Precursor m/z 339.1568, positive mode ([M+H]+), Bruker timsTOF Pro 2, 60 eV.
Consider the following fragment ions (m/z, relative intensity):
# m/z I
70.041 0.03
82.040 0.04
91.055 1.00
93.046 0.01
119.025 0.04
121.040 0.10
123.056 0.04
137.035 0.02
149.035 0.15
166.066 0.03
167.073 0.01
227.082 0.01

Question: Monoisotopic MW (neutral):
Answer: 338.1491
Question: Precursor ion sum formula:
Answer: C17H19N6O2+
Question: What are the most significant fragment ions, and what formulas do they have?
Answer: 149.035 C7H5N2O2+; 121.040 C6H5N2O+; 91.055 C7H7+
Question: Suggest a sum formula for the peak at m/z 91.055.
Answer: C7H7+
Question: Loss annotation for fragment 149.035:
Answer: C10H14N4
Question: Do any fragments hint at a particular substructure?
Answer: 91.055 = benzyl/tropylium
Question: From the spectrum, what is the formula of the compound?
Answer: C17H18N6O2
Question: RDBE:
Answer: 12
Question: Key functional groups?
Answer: urea, benzene ring, pyridine
Question: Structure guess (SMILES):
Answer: CN(Cc1nnc[nH]1)C(=O)Nc1ccnc(OCc2ccccc2)c1
